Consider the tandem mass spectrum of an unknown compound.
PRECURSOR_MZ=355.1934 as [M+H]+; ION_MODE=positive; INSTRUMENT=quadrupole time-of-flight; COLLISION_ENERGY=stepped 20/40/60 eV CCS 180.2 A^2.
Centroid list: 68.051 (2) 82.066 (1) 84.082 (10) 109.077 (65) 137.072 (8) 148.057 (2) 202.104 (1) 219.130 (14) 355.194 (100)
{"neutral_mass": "354.1856", "precursor_ion": "C20H24FN4O+", "fragments": "219.130 C13H16FN2+; 109.077 C6H9N2+; 84.082 C5H10N+", "diagnostic_ions": "84.082 = tetrahydropyridinium (piperidine type)", "formula": "C20H23FN4O", "rdbe": "11", "groups": "amide; benzene ring; indole; piperidine; pyrazole; aryl fluoride", "name": "2-(1,3-dimethyl-1H-pyrazol-4-yl)-1-[4-(5-fluoro-1H-indol-3-yl)piperidin-1-yl]ethan-1-one", "smiles": "Cc1nn(C)cc1CC(=O)N1CCC(c2c[nH]c3ccc(F)cc23)CC1"}
